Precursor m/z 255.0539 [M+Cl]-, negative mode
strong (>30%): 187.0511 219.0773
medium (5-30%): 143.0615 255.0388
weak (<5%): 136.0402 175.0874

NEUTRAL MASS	220.0848
CANDIDATE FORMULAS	C9H14F2N2S (-0.4 ppm), C11H12N2O3 (-1.3 ppm), C6H13ClN6O (+2.6 ppm), C6H12F4N2O2 (+4.6 ppm)
FORMULA	C11H12N2O3
FRAGMENTS	219.0773 C11H11N2O3-, 187.0511 C10H7N2O2-, 143.0615 C9H7N2-
INSTRUMENT	Orbitrap ID-X
COLLISION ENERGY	NCE 15
